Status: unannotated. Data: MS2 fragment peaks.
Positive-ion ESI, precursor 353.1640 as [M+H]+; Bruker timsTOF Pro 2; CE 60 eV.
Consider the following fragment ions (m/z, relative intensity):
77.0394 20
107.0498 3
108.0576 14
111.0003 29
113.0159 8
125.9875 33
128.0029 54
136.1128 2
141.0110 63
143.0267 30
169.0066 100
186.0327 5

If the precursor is [M+H]+, then M = 353.1640 - 1.0073 = 352.1567 Da.
Accurate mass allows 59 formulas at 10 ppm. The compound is C18H25ClN2O3 (+3.8 ppm, 7 rings plus double bonds).
Fragments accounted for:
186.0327 C8H9ClNO2+, loss of C10H17NO
169.0066 C8H6ClO2+, loss of C10H20N2O
143.0267 C7H8ClO+, loss of C11H18N2O2
141.0110 C7H6ClO+, loss of C11H20N2O2
128.0029 C6H5ClO+, loss of C12H21N2O2
125.9875 C6H3ClO+, loss of C12H23N2O2
113.0159 C6H6Cl+, loss of C12H20N2O3
111.0003 C6H4Cl+, loss of C12H22N2O3
77.0394 C6H5+, loss of C12H21ClN2O3; phenyl
Annotated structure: 4-chloro-3-methoxy-N-[(1R,2S)-2-(3-methoxypyrrolidin-1-yl)cyclopentyl]benzamide (C18H25ClN2O3), COc1cc(C(=O)NC2CCCC2N2CCC(OC)C2)ccc1Cl
